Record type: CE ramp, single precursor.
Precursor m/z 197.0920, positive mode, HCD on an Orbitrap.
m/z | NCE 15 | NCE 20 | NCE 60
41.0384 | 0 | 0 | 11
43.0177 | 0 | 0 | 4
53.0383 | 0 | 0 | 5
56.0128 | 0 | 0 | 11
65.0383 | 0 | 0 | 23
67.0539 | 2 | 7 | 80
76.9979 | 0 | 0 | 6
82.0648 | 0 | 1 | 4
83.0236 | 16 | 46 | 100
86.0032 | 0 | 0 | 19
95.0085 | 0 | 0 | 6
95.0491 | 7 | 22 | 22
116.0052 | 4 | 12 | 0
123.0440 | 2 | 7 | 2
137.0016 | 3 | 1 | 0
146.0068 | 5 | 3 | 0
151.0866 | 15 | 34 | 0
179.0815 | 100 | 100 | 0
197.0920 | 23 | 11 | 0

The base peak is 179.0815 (C9H11N2O2+) when the collision energy is low and 83.0236 (C3H3N2O+) when it is high.
{"adduct": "[M+H]+", "fragments": "179.0815 C9H11N2O2+, 151.0866 C8H11N2O+, 95.0491 C6H7O+, 83.0236 C3H3N2O+, 67.0539 C5H7+, 65.0383 C5H5+, 41.0384 C3H5+", "formula": "C9H12N2O3", "smiles": "Cc1noc(C2C(C(=O)O)C2(C)C)n1"}
